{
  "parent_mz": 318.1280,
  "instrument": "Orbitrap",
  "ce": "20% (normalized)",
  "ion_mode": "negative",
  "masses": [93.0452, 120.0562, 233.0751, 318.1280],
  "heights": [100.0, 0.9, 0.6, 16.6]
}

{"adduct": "[M-H]-", "precursor_ion": "C16H20N3O2S-", "formula": "C16H21N3O2S", "groups": "sulfonamide; benzene ring; imidazole", "smiles": "Cc1cc(C)c(C)c(S(=O)(=O)N2CCc3nc[nH]c3C2)c1C", "name": "5-(2,3,5,6-TETRAMETHYLBENZENESULFONYL)-1H,4H,5H,6H,7H-IMIDAZO[4,5-C]PYRIDINE"}
